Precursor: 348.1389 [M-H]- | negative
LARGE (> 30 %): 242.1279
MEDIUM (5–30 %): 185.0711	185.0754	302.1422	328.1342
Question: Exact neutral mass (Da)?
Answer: 349.1460
Question: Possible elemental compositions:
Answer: C17H23N3O3S (+0.5 ppm), C10H23N9OS2 (-1.5 ppm), C12H18F3N7O2 (-3.5 ppm), C14H27N3O3S2 (-9.2 ppm); 60 CHNOPSFCl formulas within 10 ppm
Question: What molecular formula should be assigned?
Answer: C17H23N3O3S
Question: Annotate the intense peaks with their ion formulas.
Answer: 242.1279 C14H16N3O-, 185.0711 C11H9N2O-
Question: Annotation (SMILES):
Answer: Cc1cccc2[nH]c(CCC(=O)N(CCS(C)(=O)=O)C3CC3)nc12
Question: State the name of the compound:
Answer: N-cyclopropyl-N-(2-methanesulfonylethyl)-3-(4-methyl-1H-1,3-benzodiazol-2-yl)propanamide
Question: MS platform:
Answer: Bruker timsTOF Pro 2
Question: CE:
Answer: 20 eV
Question: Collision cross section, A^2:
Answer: 201.9
